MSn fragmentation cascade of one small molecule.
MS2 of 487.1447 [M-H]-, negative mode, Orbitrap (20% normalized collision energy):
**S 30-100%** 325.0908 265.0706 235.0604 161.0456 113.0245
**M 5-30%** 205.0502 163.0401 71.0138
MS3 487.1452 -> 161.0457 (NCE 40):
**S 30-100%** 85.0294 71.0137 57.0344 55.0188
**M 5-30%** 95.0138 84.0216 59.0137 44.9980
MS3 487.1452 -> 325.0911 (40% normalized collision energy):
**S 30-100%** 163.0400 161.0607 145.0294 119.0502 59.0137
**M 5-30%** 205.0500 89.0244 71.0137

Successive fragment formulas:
C21H27O13- -(C15H18O8)-> C6H9O5-
C21H27O13- -(C6H10O5)-> C15H17O8-
{"formula": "C21H28O13", "class": "Cinnamic acids and derivatives / Hydroxycinnamic acids and derivatives", "smiles": "O=C(C=Cc1ccc(O)cc1)OCC1OC(O)C(OC2OC(CO)C(O)C(O)C2O)C(O)C1O"}
